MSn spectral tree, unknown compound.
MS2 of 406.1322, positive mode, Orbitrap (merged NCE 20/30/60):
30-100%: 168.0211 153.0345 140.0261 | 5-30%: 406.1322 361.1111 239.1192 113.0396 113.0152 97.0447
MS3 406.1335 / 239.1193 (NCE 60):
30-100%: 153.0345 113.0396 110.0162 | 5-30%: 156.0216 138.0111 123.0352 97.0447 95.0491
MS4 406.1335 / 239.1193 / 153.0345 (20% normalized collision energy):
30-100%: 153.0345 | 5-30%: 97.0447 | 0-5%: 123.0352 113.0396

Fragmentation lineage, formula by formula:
C20H22ClFN3O3+, minus C8H6ClNO gives C12H16FN2O2+, minus C4H10N2 gives C8H6FO2+
Precursor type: [M+H]+. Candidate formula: C20H21ClFN3O3. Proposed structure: COc1ccc(F)cc1C(=O)N1CCN(C(C(N)=O)c2ccc(Cl)cc2)CC1.
